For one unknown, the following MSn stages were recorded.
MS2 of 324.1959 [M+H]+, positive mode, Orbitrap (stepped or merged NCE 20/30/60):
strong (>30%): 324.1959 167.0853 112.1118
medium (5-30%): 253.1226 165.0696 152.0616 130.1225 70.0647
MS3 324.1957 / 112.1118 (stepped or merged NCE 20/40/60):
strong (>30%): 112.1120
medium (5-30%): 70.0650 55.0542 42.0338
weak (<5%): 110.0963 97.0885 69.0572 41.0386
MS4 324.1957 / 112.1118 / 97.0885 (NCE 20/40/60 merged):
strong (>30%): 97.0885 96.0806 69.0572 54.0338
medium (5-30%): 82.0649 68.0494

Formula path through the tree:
C21H26NO2+, minus C14H12O2 gives C7H14N+, minus CH3 gives C6H11N+
Deduce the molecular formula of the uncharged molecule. C21H25NO2. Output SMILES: CC(CN1CCCC1)OC(=O)C(c1ccccc1)c1ccccc1. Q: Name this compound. 1-pyrrolidin-1-ylpropan-2-yl 2,2-diphenylacetate.
